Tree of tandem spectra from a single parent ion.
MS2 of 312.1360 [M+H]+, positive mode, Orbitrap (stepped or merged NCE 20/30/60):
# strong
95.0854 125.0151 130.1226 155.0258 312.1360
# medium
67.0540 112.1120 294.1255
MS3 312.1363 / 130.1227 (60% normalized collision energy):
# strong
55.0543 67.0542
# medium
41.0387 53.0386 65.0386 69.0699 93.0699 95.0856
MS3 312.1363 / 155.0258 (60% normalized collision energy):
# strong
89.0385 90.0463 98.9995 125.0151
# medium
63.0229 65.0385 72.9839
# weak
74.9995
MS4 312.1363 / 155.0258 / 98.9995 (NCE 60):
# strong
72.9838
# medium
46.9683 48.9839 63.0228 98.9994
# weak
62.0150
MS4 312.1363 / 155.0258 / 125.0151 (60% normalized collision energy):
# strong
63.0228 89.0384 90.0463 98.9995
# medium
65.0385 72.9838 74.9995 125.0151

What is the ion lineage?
C16H23ClNO3+, minus C9H7ClO2 gives C7H16NO+
C16H23ClNO3+, minus C8H15NO2 gives C8H8ClO+, minus C3H4O gives C5H4Cl+
C16H23ClNO3+, minus C8H15NO2 gives C8H8ClO+, minus CH2O gives C7H6Cl+
formula	C16H22ClNO3
smiles	COc1ccc(Cl)cc1CC(=O)NC1CCCCC1CO
